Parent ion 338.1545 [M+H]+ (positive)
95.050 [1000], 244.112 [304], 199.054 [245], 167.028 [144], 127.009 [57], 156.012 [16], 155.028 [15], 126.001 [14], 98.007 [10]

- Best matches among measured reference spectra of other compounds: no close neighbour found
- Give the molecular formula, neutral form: C16H23N3O3S
- Annotated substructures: amide; methoxy; tertiary amine; furan; thiazole
- Compound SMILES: COCc1nc(C(=O)N(CCN(C)C)Cc2ccc(C)o2)cs1
- Which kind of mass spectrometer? Bruker timsTOF Pro 2
- Energy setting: 20/40/60 eV combined
- CCS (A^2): 181.4
